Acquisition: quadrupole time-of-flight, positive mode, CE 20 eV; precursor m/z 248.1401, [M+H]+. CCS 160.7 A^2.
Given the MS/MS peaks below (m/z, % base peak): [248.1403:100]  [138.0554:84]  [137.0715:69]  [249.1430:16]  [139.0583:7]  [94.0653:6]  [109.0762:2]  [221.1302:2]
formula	C13H17N3O2
groups	amide; nitrile; pyrrolidine
smiles	CC(C)c1cc(C(=O)N2CCC(C)(C#N)C2)no1
